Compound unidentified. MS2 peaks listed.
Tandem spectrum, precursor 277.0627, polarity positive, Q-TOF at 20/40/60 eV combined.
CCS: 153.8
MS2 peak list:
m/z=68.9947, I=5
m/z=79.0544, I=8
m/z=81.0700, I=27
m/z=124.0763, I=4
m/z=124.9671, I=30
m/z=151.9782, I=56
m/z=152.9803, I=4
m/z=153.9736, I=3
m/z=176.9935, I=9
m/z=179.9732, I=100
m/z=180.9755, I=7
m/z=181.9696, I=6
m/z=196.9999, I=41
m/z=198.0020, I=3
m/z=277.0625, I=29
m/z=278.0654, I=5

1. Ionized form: [M+H]+
2. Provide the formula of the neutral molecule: C11H11F3N2OS
3. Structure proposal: O=C(NC12CCCC1C2)c1ncsc1C(F)(F)F
